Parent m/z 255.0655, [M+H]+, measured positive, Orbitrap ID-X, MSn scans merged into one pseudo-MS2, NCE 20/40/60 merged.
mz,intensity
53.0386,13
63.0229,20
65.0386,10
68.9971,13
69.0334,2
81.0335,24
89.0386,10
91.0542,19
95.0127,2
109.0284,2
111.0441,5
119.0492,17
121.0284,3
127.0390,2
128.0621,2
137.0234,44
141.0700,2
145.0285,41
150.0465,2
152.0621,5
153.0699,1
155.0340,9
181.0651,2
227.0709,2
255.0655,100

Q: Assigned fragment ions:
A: 145.0285 C9H5O2+; 119.0492 C8H7O+; 63.0229 C5H3+
Q: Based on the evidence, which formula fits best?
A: C15H10O4
Q: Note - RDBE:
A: 11
Q: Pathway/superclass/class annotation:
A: Shikimates and Phenylpropanoids / Flavonoids / Flavones
Q: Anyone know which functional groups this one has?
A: phenol; benzene ring
Q: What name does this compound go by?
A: 7,4'-Dihydroxyflavone
Q: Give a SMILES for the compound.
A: O=c1cc(-c2ccc(O)cc2)oc2cc(O)ccc12
